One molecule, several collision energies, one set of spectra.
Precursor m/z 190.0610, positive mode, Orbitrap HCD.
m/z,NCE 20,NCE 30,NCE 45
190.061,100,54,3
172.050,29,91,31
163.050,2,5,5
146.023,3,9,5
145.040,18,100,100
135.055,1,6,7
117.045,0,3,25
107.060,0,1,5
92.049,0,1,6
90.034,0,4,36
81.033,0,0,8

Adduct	[M+H]+
Fragments	172.050 C9H6N3O+
Formula	C9H7N3O2
Smiles	O=C(O)c1ccccc1-n1cncn1
